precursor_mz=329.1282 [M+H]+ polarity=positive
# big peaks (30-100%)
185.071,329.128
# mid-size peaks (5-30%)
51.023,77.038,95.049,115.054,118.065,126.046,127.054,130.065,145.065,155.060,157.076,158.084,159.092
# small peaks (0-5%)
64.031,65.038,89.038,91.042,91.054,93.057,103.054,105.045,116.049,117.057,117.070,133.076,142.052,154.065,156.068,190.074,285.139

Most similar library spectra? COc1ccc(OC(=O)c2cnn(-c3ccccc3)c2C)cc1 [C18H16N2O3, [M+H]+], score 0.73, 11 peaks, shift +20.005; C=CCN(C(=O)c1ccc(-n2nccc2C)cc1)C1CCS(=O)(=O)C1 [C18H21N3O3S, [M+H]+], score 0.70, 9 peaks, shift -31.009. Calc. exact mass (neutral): 328.1212. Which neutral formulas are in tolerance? C21H16N2O2 (-0.8 ppm), C13H20N4O4S (+1.2 ppm), C14H21F4O2P (-1.8 ppm); 31 CHNOPSFCl formulas within 5 ppm. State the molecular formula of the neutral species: C21H16N2O2. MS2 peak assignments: 185.071 C11H9N2O+, 158.084 C10H10N2+, 157.076 C10H9N2+, 155.060 C10H7N2+, 145.065 C10H9O+. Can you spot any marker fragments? 77.038 = phenyl. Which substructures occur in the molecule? ester; benzene ring; pyrazole. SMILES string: Cc1c(C(=O)Oc2cccc3ccccc23)cnn1-c1ccccc1. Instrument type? Orbitrap ID-X, MSn scans merged into one pseudo-MS2. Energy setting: merged NCE 20/40/45/60.
